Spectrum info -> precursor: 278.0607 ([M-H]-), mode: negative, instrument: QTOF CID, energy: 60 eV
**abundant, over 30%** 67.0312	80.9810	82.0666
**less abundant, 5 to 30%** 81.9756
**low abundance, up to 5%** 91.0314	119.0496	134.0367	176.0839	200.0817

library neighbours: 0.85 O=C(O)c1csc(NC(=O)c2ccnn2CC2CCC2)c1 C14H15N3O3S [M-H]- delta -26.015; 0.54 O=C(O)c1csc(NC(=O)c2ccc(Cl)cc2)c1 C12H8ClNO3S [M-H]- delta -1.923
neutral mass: 279.0678
candidate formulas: C6H12F3N3O6 (+0.6 ppm), C12H13N3O3S (+0.8 ppm), C10H15F2N3S2 (+1.5 ppm), C12H11ClFN5 (-2.6 ppm), C15H9F4N (+3.1 ppm); 41 CHNOPSFCl formulas within 10 ppm
formula: C12H13N3O3S
rdbe: 8
smiles: CCCn1nccc1C(=O)Nc1cc(C(=O)O)cs1
name: 5-(1-propyl-1H-pyrazole-5-amido)thiophene-3-carboxylic acid
